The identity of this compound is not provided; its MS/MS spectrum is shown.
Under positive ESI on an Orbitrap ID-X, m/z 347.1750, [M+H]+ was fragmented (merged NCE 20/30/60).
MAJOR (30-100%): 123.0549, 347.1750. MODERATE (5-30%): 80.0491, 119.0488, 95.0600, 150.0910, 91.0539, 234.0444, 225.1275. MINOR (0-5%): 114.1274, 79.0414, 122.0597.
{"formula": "C22H22N2O2", "smiles": "CCOc1ccc(C(Cc2ccccc2)NC(=O)c2ccncc2)cc1"}
